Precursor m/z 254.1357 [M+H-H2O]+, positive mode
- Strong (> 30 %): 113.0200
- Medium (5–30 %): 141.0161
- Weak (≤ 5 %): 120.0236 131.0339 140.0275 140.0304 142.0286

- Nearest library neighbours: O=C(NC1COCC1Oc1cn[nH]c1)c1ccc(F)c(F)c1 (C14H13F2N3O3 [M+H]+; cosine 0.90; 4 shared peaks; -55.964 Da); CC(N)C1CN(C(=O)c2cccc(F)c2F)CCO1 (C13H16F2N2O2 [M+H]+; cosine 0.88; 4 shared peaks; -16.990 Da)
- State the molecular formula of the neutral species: C14H19F2NO2
- Write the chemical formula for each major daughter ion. 141.0161 C7H3F2O+; 113.0200 C6H3F2+
- Proposed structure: CC(C)(C)C(CCO)NC(=O)c1ccc(F)c(F)c1
- Instrument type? Bruker timsTOF Pro 2
- Energy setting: 60 eV
- Collision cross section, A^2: 153.5
